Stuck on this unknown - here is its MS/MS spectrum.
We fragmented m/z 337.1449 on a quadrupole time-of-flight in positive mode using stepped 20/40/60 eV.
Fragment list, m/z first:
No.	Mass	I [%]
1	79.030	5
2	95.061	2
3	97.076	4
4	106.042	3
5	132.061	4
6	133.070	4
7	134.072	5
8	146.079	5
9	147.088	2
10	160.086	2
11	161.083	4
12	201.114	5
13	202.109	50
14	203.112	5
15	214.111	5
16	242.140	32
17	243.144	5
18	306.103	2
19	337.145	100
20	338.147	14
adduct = [M+H]+
neutral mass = 336.1368
fragments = 242.140 C13H16N5+, 202.109 C10H12N5+, 201.114 C11H13N4+
formula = C14H20N6O2S
smiles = CNS(=O)(=O)C1CCN(c2ccc(-n3nc(C)cc3C)nn2)C1
